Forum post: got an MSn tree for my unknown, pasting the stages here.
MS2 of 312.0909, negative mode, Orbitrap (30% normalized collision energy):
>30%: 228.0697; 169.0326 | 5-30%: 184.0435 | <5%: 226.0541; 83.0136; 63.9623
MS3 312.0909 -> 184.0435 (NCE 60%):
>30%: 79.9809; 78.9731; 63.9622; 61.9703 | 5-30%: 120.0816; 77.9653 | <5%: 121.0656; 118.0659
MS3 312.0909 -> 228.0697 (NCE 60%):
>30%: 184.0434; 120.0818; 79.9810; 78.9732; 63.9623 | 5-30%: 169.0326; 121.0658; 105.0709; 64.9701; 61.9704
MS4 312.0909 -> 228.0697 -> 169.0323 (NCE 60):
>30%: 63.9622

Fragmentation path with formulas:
C14H18NO5S- -(C6H8O3)-> C8H10NO2S-
C14H18NO5S- -(C4H4O2)-> C10H14NO3S- -(C2H5NO)-> C8H9O2S-
ADDUCT	[M-H]-
FORMULA	C14H19NO5S
SMILES	Cc1ccc(S(=O)(=O)N2CCOC(CC(=O)O)C2)cc1C
